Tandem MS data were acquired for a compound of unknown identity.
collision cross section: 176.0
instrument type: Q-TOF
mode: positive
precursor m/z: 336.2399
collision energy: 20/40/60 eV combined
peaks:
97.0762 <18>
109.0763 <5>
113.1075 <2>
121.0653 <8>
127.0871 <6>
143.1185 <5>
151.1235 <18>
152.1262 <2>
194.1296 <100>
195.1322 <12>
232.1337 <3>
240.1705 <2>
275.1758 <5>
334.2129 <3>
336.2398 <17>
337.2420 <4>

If [M+H]+ is correct, the neutral compound is 336.2399 - 1.0073 = 335.2326 Da.
Within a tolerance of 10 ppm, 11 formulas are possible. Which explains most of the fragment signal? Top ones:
C17H29N5O2 +1.5 ppm, 89%
C14H30FN5O3 -1.9 ppm, 24%
C12H30ClN9 +4.0 ppm, 72%
C15H28F3N5 +8.8 ppm, 78%
We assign C17H29N5O2, which fits the MS/MS peaks best (+1.5 ppm; RDBE = 6).
Can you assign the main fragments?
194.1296 C10H16N3O+, loss of C7H14N2O
151.1235 C9H15N2+, loss of C8H15N3O2
143.1185 C7H15N2O+, loss of C10H15N3O
127.0871 C6H11N2O+, loss of C11H19N3O
109.0763 C6H9N2+, loss of C11H21N3O2
97.0762 C5H9N2+, loss of C12H21N3O2
Bond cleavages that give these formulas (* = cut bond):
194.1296 *C(=O)NCC(C)Cn1nc(C)cc1C
151.1235 *CC(C)Cn1nc(C)cc1C
143.1185 *N1CCCN(C(C)=O)CC1
109.0763 *Cn1nc(C)cc1C
The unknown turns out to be 4-acetyl-N-[3-(3,5-dimethyl-1H-pyrazol-1-yl)-2-methylpropyl]-1,4-diazepane-1-carboxamide; its formula is C17H29N5O2 and its SMILES is CC(=O)N1CCCN(C(=O)NCC(C)Cn2nc(C)cc2C)CC1.
